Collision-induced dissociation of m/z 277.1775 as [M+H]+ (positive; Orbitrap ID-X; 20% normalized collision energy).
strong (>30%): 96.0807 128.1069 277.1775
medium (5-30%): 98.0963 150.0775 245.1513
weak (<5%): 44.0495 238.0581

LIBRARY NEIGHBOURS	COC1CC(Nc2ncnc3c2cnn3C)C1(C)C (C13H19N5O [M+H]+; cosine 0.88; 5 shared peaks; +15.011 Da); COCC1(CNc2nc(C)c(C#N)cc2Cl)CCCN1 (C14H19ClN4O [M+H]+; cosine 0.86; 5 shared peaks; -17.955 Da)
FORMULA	C13H20N6O
SMILES	COCC1(CNc2cc(C)nc3ncnn23)CCCN1
